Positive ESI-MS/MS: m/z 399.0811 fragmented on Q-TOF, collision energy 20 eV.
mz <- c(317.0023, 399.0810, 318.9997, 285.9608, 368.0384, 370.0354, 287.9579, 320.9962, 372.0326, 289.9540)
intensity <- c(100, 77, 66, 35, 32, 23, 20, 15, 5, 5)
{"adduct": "[M+H]+", "formula": "C17H20Cl2N4OS", "fragments": "368.0384 C16H16Cl2N3OS+, 317.0023 C11H11Cl2N4OS+, 285.9608 C10H6Cl2N3OS+", "neutral_losses": "CH5N (methylamine) to 368.0384", "smiles": "CNC(=O)CSc1nnc(-c2ccc(Cl)cc2Cl)n1C1CCCCC1"}
